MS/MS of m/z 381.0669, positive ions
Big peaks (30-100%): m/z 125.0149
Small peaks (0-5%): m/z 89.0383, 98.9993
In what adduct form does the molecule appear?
[M+H]+
Formulas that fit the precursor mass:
C10H16F3N2O8P (0.0 ppm), C17H17ClN2O4S (-0.3 ppm), C10H13F5N4O4S (+4.9 ppm); 96 CHNOPSFCl formulas within 5 ppm
So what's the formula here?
C17H17ClN2O4S
SMILES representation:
O=C(Nc1ccc(=O)n(Cc2ccccc2Cl)c1)C1CCS(=O)(=O)C1
Instrument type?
Orbitrap ID-X
CE:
NCE 60%
